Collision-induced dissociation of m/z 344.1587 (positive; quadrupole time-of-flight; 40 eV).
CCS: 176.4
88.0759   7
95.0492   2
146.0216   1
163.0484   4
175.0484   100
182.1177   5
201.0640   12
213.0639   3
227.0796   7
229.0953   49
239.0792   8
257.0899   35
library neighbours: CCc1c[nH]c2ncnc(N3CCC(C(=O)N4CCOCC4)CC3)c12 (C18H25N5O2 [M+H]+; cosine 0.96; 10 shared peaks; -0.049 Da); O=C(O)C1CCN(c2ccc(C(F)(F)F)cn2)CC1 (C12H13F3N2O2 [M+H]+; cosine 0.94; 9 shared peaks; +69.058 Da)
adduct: [M+H]+
formula: C16H20F3N3O2
precursor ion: C16H21F3N3O2+
smiles: C1COCCN1C(=O)C1CCN(c2cc(C(F)(F)F)ccn2)CC1
